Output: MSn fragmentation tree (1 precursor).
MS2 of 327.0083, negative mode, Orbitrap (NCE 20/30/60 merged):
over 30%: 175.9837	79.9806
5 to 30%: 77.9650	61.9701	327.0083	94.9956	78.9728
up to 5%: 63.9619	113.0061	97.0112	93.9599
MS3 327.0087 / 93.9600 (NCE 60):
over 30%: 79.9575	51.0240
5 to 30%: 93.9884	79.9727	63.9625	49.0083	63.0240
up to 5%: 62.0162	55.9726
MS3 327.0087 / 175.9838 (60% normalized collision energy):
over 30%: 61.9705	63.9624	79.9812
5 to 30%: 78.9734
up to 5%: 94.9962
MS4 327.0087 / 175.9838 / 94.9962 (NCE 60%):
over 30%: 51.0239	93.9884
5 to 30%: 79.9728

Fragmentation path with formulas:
C10H10F3N2O3S2-, minus C5H4F3NO gives C5H6NO2S2-, minus H3NO2S gives C5H3S-
Adduct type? [M-H]-. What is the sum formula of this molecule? C10H11F3N2O3S2. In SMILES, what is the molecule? NS(=O)(=O)c1ccc(CC(=O)NC2(C(F)(F)F)CC2)s1.
